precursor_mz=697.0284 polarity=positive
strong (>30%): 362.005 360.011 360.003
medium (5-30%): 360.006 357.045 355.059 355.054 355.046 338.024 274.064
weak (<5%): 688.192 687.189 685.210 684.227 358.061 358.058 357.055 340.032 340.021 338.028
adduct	[2M+Na]+
neutral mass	337.0187
formula	C12H13ClFNO5S
precursor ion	C24H26Cl2F2N2NaO10S2+
instrument	Bruker timsTOF Pro 2
collision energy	20 eV
ccs	237.7
